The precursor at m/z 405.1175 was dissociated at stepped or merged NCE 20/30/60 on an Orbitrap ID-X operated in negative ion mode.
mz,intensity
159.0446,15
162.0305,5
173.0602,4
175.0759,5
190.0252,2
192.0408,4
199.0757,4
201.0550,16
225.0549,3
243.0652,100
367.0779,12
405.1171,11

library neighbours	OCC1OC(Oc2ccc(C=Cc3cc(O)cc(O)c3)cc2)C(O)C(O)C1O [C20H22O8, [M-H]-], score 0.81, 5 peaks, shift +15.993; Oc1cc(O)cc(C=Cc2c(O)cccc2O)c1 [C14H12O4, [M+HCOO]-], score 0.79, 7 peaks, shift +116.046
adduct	[M-H]-
formula	C20H22O9
precursor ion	C20H21O9-
fragments	243.0652 C14H11O4-, 201.0550 C12H9O3-, 159.0446 C10H7O2-
class	Stilbenes / Stilbene glycosides
np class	Shikimates and Phenylpropanoids; Stilbenoids; Monomeric stilbenes
groups	phenol, alcohol, glycoside, benzene ring
name	Astringin
smiles	OCC1OC(Oc2cc(O)cc(C=Cc3ccc(O)c(O)c3)c2)C(O)C(O)C1O
main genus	Picea
